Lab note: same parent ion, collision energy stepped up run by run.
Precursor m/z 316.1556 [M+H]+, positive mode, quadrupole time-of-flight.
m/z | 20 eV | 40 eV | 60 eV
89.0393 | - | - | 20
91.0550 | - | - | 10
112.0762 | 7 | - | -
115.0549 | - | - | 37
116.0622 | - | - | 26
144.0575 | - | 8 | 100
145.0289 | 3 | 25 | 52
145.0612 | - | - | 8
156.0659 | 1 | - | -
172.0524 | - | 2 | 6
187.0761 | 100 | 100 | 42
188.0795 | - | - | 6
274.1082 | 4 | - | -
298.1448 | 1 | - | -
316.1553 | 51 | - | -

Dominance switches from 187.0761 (C12H11O2+) to 144.0575 (C10H8O+) across the collision energy range.
Question: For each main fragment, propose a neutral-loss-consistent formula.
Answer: 187.0761 C12H11O2+, 145.0289 C9H5O2+, 144.0575 C10H8O+, 116.0622 C9H8+, 115.0549 C9H7+, 89.0393 C7H5+
Question: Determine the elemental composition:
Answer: C18H21NO4
Question: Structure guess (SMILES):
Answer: CC(C)c1ccc2occ(C(=O)N3CCC(C(=O)O)CC3)c2c1
